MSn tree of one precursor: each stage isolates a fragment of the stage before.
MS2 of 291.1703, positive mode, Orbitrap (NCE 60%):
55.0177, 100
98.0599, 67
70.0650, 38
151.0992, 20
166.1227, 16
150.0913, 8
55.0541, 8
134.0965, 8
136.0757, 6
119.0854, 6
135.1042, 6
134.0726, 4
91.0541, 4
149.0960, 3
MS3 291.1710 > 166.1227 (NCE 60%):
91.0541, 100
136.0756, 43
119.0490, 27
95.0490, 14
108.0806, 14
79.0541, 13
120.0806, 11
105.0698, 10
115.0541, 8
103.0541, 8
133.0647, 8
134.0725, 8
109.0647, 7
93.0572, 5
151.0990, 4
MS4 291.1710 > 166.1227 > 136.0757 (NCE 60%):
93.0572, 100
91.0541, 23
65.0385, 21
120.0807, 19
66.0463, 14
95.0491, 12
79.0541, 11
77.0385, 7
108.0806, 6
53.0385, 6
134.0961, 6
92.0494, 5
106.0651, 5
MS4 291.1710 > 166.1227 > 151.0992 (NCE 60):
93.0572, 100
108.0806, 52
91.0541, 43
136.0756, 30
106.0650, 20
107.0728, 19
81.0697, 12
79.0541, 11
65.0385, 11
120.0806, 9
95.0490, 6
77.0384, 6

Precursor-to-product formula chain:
C16H23N2O3+ -(C6H7NO2)-> C10H16NO+ -(C2H6)-> C8H10NO+
C16H23N2O3+ -(C6H7NO2)-> C10H16NO+ -(CH3)-> C9H13NO+
1. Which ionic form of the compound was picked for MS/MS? [M+H]+
2. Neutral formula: C16H22N2O3
3. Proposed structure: COc1cc(C)c(NC(=O)C2CCCC(=O)N2)c(C)c1C
